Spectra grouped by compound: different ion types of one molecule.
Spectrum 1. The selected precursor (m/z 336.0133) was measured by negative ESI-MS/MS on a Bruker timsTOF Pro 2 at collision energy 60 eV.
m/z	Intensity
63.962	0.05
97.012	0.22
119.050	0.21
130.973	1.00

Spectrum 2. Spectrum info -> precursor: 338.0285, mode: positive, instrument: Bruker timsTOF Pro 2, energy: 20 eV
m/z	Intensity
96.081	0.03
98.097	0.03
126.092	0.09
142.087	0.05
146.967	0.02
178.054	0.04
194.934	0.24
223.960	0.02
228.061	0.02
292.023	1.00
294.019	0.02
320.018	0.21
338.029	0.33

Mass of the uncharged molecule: 337.0206 from 336.0133 as [M-H]-; 337.0212 from 338.0285 as [M+H]+.
Formula	C12H16ClNO4S2
Fragments	from the [M-H]- precursor, 130.973 C5H4ClS-, 97.012 C5H5S-, 63.962 O2S-
Smiles	Cc1cc(S(=O)(=O)N2CCC(C(=O)O)C(C)C2)sc1Cl
